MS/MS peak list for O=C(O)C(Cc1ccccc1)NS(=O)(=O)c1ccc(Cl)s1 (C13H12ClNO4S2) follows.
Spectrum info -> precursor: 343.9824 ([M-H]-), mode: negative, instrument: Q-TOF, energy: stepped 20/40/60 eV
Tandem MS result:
-----
(77.9661,2)
(80.9815,26)
(116.9568,100)
(159.9534,20)
(180.9189,74)
(195.9301,37)
(343.9833,64)
-----
Ion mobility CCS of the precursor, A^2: 170.4
